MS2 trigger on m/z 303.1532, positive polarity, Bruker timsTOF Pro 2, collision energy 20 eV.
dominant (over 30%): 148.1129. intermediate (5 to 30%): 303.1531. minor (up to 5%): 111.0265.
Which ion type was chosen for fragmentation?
[M+H]+
Possible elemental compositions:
C17H22N2OS (+2.1 ppm), C15H27O2PS (-3.4 ppm), C11H24F2N2O3S (-5.4 ppm); 34 CHNOPSFCl formulas within 10 ppm
Provide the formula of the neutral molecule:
C17H22N2OS
Fragment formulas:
148.1129 C10H14N+
Which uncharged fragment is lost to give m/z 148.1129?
C7H9NOS
In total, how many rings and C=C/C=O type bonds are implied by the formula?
8
Present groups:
amide, aniline nitrogen, benzene ring, thiophene
Enter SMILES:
c1c(C)cc(C)cc1NC(C)C(=O)NCCc1cccs1
